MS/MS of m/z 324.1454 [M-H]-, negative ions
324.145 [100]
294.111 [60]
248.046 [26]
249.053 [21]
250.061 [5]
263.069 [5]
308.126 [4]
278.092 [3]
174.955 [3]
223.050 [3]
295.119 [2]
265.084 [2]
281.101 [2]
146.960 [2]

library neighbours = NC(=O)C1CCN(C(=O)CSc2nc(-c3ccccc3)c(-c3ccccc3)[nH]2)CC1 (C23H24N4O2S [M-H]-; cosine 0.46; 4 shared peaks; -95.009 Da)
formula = C17H19N5O2
precursor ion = C17H18N5O2-
class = Isoquinolines and derivatives / Isoquinoline quinones
smiles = NCCNc1ccc(NCCN)c2c1C(=O)c1ccncc1C2=O
name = Pixantrone
instrument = Orbitrap ID-X
collision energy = merged NCE 20/30/60
